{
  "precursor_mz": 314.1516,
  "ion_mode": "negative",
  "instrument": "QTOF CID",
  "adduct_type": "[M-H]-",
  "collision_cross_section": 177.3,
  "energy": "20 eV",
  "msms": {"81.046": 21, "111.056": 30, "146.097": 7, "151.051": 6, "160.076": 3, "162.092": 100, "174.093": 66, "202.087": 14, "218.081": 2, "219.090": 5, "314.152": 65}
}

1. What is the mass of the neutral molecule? 315.1583
2. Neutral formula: C17H21N3O3
3. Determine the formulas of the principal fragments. 174.093 C11H12NO-, 162.092 C10H12NO-, 111.056 C5H7N2O-
4. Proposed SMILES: c1cc(COCC(=O)N2CCC(C)c3cccc(O)c32)n(C)n1
